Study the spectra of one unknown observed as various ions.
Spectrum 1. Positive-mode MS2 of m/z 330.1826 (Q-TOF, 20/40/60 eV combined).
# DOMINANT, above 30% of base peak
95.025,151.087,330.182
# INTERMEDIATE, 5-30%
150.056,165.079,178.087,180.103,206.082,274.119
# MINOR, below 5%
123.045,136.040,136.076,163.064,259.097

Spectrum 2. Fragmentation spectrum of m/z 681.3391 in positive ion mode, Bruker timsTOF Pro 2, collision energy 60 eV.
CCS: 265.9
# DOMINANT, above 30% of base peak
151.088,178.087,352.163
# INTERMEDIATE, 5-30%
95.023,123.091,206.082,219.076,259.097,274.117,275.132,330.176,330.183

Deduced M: 329.1753 from 330.1826 as [M+H]+; 329.1749 from 681.3391 as [2M+Na]+.
Proposed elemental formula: C18H23N3O3. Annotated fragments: from the [M+H]+ precursor, 274.119 C14H16N3O3+, 180.103 C10H14NO2+, 178.087 C10H12NO2+, 151.087 C8H11N2O+, 95.025 C4H3N2O+. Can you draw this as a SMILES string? c1nn(CC(C)C)cc1C(=O)N1CC(C)Oc2ccc(OC)cc21.
